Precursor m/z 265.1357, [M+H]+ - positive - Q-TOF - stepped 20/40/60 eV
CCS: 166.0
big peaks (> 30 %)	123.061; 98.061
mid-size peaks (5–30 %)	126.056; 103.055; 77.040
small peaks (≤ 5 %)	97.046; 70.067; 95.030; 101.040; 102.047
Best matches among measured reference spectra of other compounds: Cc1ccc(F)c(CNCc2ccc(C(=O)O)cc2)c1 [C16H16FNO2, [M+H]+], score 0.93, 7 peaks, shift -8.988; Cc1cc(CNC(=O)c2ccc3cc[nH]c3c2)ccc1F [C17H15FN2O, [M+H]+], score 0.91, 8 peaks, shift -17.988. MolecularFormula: C14H17FN2O2. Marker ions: 70.067 = pyrrolinium (proline/pyrrolidine immonium). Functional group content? amide; lactam; benzene ring; aryl fluoride. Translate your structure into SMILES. Cc1cc(CNC(=O)CN2CCCC2=O)ccc1F.
